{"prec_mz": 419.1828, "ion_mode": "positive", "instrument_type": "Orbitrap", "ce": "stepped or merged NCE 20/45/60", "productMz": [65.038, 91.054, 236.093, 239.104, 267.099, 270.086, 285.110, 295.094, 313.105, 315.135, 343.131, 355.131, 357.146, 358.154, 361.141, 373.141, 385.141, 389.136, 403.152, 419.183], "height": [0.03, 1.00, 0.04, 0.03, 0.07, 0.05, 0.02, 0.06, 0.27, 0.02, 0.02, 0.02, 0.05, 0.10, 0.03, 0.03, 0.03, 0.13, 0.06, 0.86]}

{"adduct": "[M+H]+", "neutral_mass": "418.1753", "precursor_ion": "C22H23N6O3+", "fragments": "389.136 C20H17N6O3+, 313.105 C14H13N6O3+, 295.094 C14H11N6O2+, 267.099 C13H11N6O+, 91.054 C7H7+", "diagnostic_ions": "91.054 = benzyl/tropylium", "formula": "C22H22N6O3", "rdbe": "15", "groups": "methoxy; aniline nitrogen; benzene ring; pyrimidine", "smiles": "COc1cc(Nc2nc(NCc3ccccc3)c3nccnc3n2)cc(OC)c1OC"}
